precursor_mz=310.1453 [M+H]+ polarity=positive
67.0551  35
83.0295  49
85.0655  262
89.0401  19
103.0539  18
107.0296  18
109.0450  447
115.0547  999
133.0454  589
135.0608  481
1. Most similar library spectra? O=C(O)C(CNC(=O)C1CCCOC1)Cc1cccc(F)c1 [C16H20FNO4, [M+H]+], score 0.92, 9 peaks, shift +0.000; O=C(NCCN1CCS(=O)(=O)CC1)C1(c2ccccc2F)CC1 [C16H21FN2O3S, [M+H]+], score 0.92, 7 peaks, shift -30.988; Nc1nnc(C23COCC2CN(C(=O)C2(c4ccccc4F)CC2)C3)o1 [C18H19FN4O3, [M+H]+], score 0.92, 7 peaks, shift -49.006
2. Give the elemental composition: C16H20FNO4
3. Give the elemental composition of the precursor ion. C16H21FNO4+
4. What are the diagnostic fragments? 109.0450 = fluorobenzyl
5. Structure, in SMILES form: O=C(O)C(CNC(=O)C1CCCCO1)Cc1cccc(F)c1
6. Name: 2-[(3-fluorophenyl)methyl]-3-[(oxan-2-yl)formamido]propanoic acid
7. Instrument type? Bruker timsTOF Pro 2
8. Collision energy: 60 eV
9. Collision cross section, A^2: 167.2
